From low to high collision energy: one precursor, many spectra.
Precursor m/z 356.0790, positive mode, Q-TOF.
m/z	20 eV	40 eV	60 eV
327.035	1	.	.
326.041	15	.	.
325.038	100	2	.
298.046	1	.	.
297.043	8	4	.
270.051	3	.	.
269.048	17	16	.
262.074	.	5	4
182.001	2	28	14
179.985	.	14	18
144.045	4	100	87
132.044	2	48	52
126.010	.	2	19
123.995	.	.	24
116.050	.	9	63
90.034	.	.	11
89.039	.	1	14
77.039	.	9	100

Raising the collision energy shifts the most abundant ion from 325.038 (C17H10ClN2O3+) to 77.039 (C6H5+).
Adduct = [M+H]+
Fragments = 325.038 C17H10ClN2O3+; 269.048 C15H10ClN2O+; 182.001 C8H5ClNO2+; 179.985 C8H3ClNO2+; 144.045 C9H6NO+; 132.044 C8H6NO+; 126.010 C6H5ClN+; 123.995 C6H3ClN+
Formula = C18H14ClN3O3
Smiles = CNC(=O)c1ccc(Cl)cc1NC(=O)c1cc(-c2ccccc2)no1
